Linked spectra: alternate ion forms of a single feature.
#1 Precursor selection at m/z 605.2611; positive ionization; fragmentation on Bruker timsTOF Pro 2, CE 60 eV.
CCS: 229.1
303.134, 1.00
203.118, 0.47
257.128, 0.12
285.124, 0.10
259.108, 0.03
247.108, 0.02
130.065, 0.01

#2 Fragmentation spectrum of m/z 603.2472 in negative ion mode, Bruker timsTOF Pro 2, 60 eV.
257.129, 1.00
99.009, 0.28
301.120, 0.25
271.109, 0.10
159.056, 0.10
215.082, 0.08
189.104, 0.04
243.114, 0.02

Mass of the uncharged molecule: 302.1269 from 605.2611 as [2M+H]+; 302.1272 from 603.2472 as [2M-H]-.
{"formula": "C16H18N2O4", "fragments": "from the [2M+H]+ precursor, 303.134 C16H19N2O4+; 285.124 C16H17N2O3+; 259.108 C14H15N2O3+; 257.128 C15H17N2O2+; 203.118 C12H15N2O+", "smiles": "O=C(O)C1CC(=O)N(c2cccc(N3CCCCC3=O)c2)C1"}
